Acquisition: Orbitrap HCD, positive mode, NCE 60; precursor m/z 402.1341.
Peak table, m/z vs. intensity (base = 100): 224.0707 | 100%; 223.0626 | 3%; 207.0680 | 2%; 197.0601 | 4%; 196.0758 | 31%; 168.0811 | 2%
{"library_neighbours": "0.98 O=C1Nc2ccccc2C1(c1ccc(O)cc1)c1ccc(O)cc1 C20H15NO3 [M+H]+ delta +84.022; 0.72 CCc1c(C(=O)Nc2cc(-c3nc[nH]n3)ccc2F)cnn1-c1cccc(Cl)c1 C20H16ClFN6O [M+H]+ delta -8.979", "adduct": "[M+H]+", "formula": "C24H19NO5", "fragments": "224.0707 C14H10NO2+; 196.0758 C13H10NO+", "class": "Benzenoids > Phenol esters", "smiles": "c1(C2(c3ccc(OC(C)=O)cc3)C(=O)Nc3ccccc32)ccc(OC(C)=O)cc1", "name": "Oxyphenisatin acetate"}
